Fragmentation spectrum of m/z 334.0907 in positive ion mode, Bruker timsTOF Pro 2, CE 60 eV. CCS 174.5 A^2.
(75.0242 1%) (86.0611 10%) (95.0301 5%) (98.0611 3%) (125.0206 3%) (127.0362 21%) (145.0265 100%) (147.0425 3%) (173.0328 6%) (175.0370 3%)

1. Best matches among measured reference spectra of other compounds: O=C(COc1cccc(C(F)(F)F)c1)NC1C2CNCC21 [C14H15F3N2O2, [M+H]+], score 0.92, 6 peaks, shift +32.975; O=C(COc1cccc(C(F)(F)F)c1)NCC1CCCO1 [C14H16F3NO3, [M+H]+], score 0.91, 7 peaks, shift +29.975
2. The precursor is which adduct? [M+H]+
3. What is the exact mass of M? 333.0824
4. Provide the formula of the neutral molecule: C14H14F3NO5
5. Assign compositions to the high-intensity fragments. 173.0328 C6H7NO5+, 147.0425 C7H6F3+, 145.0265 C7H4F3+, 98.0611 C5H8NO+, 86.0611 C4H8NO+
6. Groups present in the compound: carboxylic acid, amide, benzene ring, morpholine, trifluoromethyl
7. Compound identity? 4-{2-[4-(trifluoromethyl)phenoxy]acetyl}morpholine-2-carboxylic acid
8. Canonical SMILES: O=C(O)C1CN(C(=O)COc2ccc(C(F)(F)F)cc2)CCO1
